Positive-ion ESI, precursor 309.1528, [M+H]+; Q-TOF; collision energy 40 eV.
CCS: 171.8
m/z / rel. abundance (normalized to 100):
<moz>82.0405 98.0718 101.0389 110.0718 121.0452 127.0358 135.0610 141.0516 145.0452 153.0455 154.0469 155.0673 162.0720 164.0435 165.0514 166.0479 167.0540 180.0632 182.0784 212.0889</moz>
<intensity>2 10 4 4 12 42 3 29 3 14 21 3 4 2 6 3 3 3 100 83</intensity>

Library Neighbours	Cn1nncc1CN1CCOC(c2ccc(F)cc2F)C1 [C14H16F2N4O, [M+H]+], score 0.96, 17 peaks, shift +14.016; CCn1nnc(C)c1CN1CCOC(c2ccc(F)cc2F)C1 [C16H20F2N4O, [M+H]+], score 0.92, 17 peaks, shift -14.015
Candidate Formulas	C15H18F2N4O (+2.1 ppm), C17H24O3S (+2.9 ppm), C15H26F2S2 (+3.6 ppm), C9H21ClN8O2 (-6.7 ppm); 27 CHNOPSFCl formulas within 10 ppm
Formula	C15H18F2N4O
Fragments	212.0889 C11H12F2NO+, 182.0784 C10H10F2N+, 154.0469 C8H6F2N+, 141.0516 C8H7F2+, 127.0358 C7H5F2+
Smiles	CCn1nncc1CN1CCOC(c2ccc(F)cc2F)C1
